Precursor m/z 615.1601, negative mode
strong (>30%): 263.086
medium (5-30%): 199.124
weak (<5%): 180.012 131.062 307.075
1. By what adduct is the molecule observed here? [2M-H]-
2. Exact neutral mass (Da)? 308.0831
3. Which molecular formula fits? C14H16N2O4S
4. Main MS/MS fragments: 263.086 C13H15N2O2S-, 180.012 C8H6NO2S-
5. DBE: 8
6. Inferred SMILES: Cc1cc(S(=O)(=O)N2CCCC(C(=O)O)C2)ccc1C#N
7. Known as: 1-(4-cyano-3-methylbenzenesulfonyl)piperidine-3-carboxylic acid
8. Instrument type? Bruker timsTOF Pro 2
9. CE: 60 eV
10. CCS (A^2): 230.8
